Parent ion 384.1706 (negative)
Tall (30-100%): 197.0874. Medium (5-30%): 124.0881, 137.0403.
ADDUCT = [M+HCOO]-
NEUTRAL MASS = 339.1729
FORMULA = C15H25N5O2S
PRECURSOR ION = C16H26N5O4S-
FRAGMENTS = 197.0874 C8H13N4S-, 124.0881 C6H10N3-
SMILES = C1CC(O)CCC1NC(=O)N1CCCN(c2nc(C)ns2)CC1
NAME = 4-(3-methyl-1,2,4-thiadiazol-5-yl)-N-[(1r,4r)-4-hydroxycyclohexyl]-1,4-diazepane-1-carboxamide
INSTRUMENT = Bruker timsTOF Pro 2
COLLISION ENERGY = 40 eV
CCS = 196.6
